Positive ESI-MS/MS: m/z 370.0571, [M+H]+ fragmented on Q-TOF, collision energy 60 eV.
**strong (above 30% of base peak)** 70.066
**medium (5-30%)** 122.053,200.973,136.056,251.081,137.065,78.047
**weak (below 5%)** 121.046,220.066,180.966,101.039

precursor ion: C15H18BrFN3O2+
formula: C15H17BrFN3O2
smiles: N1(C(=O)NCCc2cc(Br)ccc2F)CC(=O)N(C2CC2)C1
name: N-[2-(5-bromo-2-fluorophenyl)ethyl]-3-cyclopropyl-4-oxoimidazolidine-1-carboxamide
